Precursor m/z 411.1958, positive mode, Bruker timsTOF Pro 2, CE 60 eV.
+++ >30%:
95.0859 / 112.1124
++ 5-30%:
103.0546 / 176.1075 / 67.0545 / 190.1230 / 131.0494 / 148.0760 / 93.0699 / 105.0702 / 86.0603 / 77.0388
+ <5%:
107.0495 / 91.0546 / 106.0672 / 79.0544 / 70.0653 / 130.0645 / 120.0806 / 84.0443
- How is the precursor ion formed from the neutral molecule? [M+H]+
- Empirical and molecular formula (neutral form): C20H30N2O5S
- Best-matching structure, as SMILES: O=S(=O)(c1ccc(CCC(=O)NC2CCCC2(C)CO)cc1)N1CCOCC1
